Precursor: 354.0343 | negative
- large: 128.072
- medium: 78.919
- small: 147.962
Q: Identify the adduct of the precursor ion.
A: [M-H]-
Q: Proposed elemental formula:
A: C15H18BrNO4
Q: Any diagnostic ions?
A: 78.919 = bromide
Q: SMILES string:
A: COc1ccc(Br)cc1CC(=O)N1CCCC(C(=O)O)C1
Q: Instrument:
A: Bruker timsTOF Pro 2
Q: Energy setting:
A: 60 eV
Q: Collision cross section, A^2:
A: 183.3
